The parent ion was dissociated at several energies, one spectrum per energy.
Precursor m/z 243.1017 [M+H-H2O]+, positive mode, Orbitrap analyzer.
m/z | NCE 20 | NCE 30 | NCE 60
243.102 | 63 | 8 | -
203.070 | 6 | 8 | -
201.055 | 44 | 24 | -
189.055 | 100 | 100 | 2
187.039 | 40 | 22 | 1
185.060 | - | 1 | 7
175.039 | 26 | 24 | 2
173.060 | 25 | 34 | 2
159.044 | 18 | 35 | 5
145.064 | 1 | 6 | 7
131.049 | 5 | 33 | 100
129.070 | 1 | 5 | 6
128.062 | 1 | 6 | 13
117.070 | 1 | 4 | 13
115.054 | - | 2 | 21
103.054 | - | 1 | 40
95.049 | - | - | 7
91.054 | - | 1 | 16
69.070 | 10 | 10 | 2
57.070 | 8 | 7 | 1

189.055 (C11H9O3+) dominates at low energy and 131.049 (C9H7O+) at high energy.
Q: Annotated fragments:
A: 201.055 C12H9O3+, 189.055 C11H9O3+, 187.039 C11H7O3+, 175.039 C10H7O3+, 173.060 C11H9O2+, 159.044 C10H7O2+, 131.049 C9H7O+, 117.070 C9H9+
Q: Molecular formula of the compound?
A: C15H16O4
Q: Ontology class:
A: Coumarins and derivatives
Q: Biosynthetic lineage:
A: Shikimates and Phenylpropanoids / Coumarins / Simple coumarins
Q: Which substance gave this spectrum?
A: Micromarin F
Q: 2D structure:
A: COc1ccc2ccc(=O)oc2c1CC=C(C)CO
